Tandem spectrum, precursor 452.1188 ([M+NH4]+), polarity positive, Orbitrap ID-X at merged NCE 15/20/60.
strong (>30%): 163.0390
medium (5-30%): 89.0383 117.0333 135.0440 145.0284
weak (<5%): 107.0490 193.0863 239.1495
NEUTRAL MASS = 434.0849
FORMULA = C20H18O11
PRECURSOR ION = C20H22NO11+
FRAGMENTS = 163.0390 C9H7O3+, 145.0284 C9H5O2+, 135.0440 C8H7O2+, 117.0333 C8H5O+, 107.0490 C7H7O+, 89.0383 C7H5+
NP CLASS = Shikimates and Phenylpropanoids / Phenylpropanoids (C6-C3)
SMILES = O=C(C=Cc1ccc(O)c(O)c1)OC(C(=O)O)C(O)(Cc1ccc(O)c(O)c1)C(=O)O
NAME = Fukinolic acid
